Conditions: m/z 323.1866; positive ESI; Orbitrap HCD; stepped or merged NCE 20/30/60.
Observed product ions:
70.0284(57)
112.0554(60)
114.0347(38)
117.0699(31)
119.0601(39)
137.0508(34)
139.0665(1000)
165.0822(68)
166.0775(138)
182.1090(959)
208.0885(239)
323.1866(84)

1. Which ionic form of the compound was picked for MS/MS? [M+H]+
2. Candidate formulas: C19H22N4O (-0.1 ppm), C15H27FO6 (+0.5 ppm), C9H20F2N10O (+1.1 ppm), C16H23FN4O2 (-3.7 ppm), C14H22F4N4 (+3.9 ppm); 13 CHNOPSFCl formulas within 5 ppm
3. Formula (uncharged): C16H23FN4O2
4. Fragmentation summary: 208.0885 C10H11FN3O+, 182.1090 C9H13FN3+, 166.0775 C8H9FN3+, 165.0822 C9H10FN2+, 139.0665 C7H8FN2+
5. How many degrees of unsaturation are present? 7
6. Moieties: urea; pyridine; piperazine; aryl fluoride
7. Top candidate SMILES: CC1(CNC(=O)N2CCN(c3ncccc3F)CC2)CCOC1
